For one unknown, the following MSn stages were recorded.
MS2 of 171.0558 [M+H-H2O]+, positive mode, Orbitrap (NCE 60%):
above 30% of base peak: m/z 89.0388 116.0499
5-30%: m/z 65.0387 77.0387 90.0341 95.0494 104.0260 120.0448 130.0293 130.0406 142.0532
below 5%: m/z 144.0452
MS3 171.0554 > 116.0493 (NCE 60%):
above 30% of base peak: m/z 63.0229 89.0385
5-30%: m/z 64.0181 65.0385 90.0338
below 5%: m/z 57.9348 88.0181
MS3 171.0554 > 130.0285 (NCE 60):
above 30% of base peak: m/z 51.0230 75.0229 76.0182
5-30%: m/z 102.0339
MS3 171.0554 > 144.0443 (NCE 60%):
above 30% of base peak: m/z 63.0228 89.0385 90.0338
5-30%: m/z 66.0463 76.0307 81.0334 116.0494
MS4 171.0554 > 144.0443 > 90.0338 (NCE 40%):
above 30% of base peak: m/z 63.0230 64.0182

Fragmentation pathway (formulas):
C10H7N2O+ -(C2HNO)-> C8H6N+
C10H7N2O+ -(C2H3N)-> C8H4NO+
C10H7N2O+ -(CHN)-> C9H6NO+ -(C3H2O)-> C6H4N+
Provide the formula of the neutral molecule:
C10H8N2O2
Elucidated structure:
O=C(O)c1ccccc1-n1cccn1
Assigned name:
2-(1H-pyrazol-1-yl)benzoic acid
